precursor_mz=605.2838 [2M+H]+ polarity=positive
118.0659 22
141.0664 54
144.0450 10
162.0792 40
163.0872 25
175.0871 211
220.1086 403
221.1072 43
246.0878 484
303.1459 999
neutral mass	302.1379
formula	C15H18N4O3
smiles	CN1Cc2c(NCC(=O)NC(=O)NC3CC3)cccc2C1=O
instrument	Bruker timsTOF Pro 2
collision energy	20/40/60 eV combined
ccs	223.0
